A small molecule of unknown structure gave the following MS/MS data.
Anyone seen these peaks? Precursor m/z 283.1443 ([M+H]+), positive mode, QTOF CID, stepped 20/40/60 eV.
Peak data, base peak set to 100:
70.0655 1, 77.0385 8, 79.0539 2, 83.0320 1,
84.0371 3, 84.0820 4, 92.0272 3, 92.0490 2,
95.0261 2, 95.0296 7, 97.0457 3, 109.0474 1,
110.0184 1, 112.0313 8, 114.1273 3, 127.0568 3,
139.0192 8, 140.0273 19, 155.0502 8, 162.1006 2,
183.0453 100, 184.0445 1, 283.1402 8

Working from [M+H]+: M = 283.1443 - 1.0073 = 282.1370 Da.
24 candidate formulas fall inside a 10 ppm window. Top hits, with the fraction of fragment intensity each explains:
C17H18N2O2 +0.7 ppm, 87%
C10H18N8S -1.7 ppm, 90%
C7H16F2N8O2 +2.1 ppm, 86%
C14H19FN2O3 -3.4 ppm, 93%
m/z 95.0296 unexplained by C10H18N8S; explained by C14H19FN2O3 as C6H4F+.
Consensus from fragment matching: C14H19FN2O3 (-3.4 ppm error, RDBE 6).
Assigned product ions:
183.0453 C9H8FO3+, loss of C5H12N2
155.0502 C8H8FO2+, loss of C6H12N2O
140.0273 C7H5FO2+, loss of C7H15N2O
139.0192 C7H4FO2+, loss of C7H16N2O
97.0457 C6H6F+, loss of C8H14N2O3
95.0296 C6H4F+, loss of C8H16N2O3
84.0820 C5H10N+, loss of C9H10FNO3; tetrahydropyridinium (piperidine type)
77.0385 C6H5+, loss of C8H15FN2O3; phenyl
Candidate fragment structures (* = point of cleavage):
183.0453 *C(=O)c1cc(OC)c(OC)cc1F
155.0502 *c1cc(OC)c(OC)cc1F
Structure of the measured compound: 1-(2-fluoro-4,5-dimethoxybenzoyl)piperidin-4-amine, C14H19FN2O3, COc1cc(F)c(C(=O)N2CCC(N)CC2)cc1OC.
